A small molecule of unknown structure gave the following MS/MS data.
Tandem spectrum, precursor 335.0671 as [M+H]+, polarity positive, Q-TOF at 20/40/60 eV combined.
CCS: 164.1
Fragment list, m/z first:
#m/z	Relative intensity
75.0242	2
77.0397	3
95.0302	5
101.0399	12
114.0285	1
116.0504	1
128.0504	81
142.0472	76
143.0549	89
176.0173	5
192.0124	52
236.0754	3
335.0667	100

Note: [M+H]+ assumed; M = 335.0671 - 1.0073 = 334.0598 Da.
108 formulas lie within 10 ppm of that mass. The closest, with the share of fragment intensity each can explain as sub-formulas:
C11H7F5N6O -1.0 ppm, 100%
C9H12F2N8S2 +1.1 ppm, 100%
C16H12F2N2O2S +3.2 ppm, 100%
The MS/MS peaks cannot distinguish C16H12F2N2O2S from C11H7F5N6O. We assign C16H12F2N2O2S (+3.2 ppm error, RDBE 11).
Fragments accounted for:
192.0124 C9H6NO2S+, loss of C7H7F2N
142.0472 C7H6F2N+, loss of C9H7NO2S
Which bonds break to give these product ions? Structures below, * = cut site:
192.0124 *S(=O)(=O)c1cccc2cccnc12
142.0472 *N(C)c1cc(F)ccc1F
The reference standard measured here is N-(2,5-difluorophenyl)-N-methylquinoline-8-sulfonamide, C16H12F2N2O2S, CN(c1cc(F)ccc1F)S(=O)(=O)c1cccc2cccnc12.
Similar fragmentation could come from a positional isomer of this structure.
